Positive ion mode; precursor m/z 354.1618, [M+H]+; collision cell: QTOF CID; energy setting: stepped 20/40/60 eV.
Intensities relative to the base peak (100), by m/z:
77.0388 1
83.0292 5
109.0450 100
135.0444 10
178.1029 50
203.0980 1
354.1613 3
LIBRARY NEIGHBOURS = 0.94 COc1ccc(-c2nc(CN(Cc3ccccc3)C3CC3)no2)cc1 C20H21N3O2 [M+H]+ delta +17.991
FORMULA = C20H20FN3O2
SMILES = c1(OC)ccc(-c2nc(CN(Cc3ccccc3F)C3CC3)no2)cc1
